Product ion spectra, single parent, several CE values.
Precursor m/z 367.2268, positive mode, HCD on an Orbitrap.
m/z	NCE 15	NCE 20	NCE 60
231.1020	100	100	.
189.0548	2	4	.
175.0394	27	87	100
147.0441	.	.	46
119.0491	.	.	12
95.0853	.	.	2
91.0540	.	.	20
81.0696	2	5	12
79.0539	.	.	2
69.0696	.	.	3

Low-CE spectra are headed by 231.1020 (C14H15O3+); high-CE spectra are headed by 175.0394 (C10H7O3+).
What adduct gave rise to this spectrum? [M+H]+. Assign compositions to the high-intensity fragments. 231.1020 C14H15O3+, 175.0394 C10H7O3+, 147.0441 C9H7O2+, 119.0491 C8H7O+, 91.0540 C7H7+, 81.0696 C6H9+. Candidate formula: C24H30O3. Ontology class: Terpene lactones. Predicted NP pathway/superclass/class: Shikimates and Phenylpropanoids > Coumarins > Simple coumarins. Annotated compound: O-geranylosthenol. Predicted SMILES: CC(C)=CCCC(C)=CCOc1ccc2ccc(=O)oc2c1CC=C(C)C.
